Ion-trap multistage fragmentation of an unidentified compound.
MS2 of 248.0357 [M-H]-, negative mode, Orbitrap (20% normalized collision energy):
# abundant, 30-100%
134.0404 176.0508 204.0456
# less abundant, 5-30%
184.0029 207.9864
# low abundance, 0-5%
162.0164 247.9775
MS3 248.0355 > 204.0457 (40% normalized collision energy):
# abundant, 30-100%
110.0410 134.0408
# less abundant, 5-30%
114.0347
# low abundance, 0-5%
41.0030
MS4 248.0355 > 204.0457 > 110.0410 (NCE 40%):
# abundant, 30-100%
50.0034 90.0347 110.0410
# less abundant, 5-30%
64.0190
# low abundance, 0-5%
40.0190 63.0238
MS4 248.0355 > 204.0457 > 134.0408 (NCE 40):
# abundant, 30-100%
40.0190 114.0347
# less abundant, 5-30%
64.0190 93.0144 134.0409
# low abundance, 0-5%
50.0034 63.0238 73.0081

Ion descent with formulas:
C12H7FNO4- -(CO2)-> C11H7FNO2- -(C5H2O2)-> C6H5FN-
Molecular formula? C12H8FNO4
Predicted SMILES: O=C(O)c1coc(C(=O)Nc2cccc(F)c2)c1
